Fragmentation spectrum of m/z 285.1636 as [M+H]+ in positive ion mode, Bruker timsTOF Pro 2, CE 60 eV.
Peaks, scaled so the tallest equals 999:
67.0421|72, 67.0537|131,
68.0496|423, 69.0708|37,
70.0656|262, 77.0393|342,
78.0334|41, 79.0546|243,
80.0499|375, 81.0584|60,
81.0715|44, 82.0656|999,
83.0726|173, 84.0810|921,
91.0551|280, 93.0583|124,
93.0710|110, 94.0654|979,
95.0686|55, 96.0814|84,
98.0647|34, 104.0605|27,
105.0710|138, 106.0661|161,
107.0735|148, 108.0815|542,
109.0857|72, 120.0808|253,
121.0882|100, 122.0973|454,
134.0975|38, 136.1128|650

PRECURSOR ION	C14H25N2O2S+
FORMULA	C14H24N2O2S
SMILES	CC#CCN1CCCC(S(=O)(=O)NC2CCCC2)C1
